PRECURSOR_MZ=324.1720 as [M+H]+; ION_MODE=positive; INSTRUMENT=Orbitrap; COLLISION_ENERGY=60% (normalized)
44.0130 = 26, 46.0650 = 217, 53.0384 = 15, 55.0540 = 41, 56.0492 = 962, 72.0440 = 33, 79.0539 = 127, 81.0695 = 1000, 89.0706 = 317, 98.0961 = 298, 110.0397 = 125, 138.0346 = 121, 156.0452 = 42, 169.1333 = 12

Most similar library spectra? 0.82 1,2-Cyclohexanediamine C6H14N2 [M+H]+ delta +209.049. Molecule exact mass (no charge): 323.1645. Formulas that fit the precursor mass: C16H22FN3O3 (+0.6 ppm), C17H26NO3P (-0.9 ppm), C12H21N9S (+2.0 ppm), C11H26ClN7S (-3.6 ppm); 14 CHNOPSFCl formulas within 5 ppm. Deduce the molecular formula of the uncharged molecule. C16H22FN3O3. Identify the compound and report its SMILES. C1CCC(OC(=O)Nc2ccc(F)cc2)CC1NC(=O)NCC. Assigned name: 3-(3-Ethylureido)cyclohexyl (4-fluorophenyl)carbamate.
